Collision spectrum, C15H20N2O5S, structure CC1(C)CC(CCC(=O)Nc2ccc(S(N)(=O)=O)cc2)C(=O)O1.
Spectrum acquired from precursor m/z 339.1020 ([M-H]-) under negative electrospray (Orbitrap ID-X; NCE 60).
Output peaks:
63.962	2
77.965	47
78.973	41
92.050	6
93.960	2
107.061	2
171.023	100
